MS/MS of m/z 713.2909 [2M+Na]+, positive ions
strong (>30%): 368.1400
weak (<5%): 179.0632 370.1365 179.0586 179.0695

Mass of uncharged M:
345.1511
Identify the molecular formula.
C18H23N3O2S
What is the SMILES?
COc1cccc2c1CCC2NC(=O)NCCc1nc(C)c(C)s1
Instrument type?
Bruker timsTOF Pro 2
Energy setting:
40 eV
CCS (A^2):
265.8
